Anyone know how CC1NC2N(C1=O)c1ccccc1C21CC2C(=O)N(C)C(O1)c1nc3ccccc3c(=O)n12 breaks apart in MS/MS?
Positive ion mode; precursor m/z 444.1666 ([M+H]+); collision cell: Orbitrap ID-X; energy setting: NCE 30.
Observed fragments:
mz,intensity
426.156,3
383.114,7
257.092,13
240.077,100
229.097,10
228.077,28
214.098,5
211.087,3
199.087,22
188.082,10
183.092,3
171.092,6
